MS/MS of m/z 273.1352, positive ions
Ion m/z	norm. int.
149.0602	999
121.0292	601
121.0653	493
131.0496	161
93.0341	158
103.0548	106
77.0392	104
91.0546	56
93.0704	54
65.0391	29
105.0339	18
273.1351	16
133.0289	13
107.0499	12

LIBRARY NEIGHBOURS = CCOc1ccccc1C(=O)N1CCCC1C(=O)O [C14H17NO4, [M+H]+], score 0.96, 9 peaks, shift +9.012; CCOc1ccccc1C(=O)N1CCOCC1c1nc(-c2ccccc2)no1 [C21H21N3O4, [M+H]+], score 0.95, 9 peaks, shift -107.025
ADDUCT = [M+H]+
FORMULA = C14H16N4O2
PRECURSOR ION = C14H17N4O2+
FRAGMENTS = 149.0602 C9H9O2+, 131.0496 C9H7O+, 121.0653 C8H9O+, 121.0292 C7H5O2+, 103.0548 C8H7+, 93.0341 C6H5O+, 91.0546 C7H7+, 77.0392 C6H5+
DIAGNOSTIC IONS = 77.0392 = phenyl
SMILES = c1cccc(OCC)c1C(=O)N1CC(n2ccnn2)C1
INSTRUMENT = Bruker timsTOF Pro 2
COLLISION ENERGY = 20/40/60 eV combined
CCS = 161.5
